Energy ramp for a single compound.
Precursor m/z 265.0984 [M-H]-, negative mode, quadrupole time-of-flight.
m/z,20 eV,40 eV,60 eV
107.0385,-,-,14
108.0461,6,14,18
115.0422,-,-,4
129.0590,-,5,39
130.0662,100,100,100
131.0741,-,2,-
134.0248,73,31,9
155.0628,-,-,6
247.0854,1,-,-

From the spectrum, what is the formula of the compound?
C16H14N2O2
Structure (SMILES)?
Cc1[nH]c2ccccc2c1C(=O)Nc1ccccc1O
